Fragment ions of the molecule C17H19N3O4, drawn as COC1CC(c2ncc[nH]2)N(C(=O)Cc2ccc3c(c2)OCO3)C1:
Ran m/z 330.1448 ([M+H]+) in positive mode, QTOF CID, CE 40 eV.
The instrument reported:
short, <5%: [68.0504; 74.0610; 78.0347; 95.0613; 136.0874; 168.1137]
medium, 5-30%: [69.0457; 100.0765]
tall, >30%: [119.0612; 135.0448]
CCS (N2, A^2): 175.8
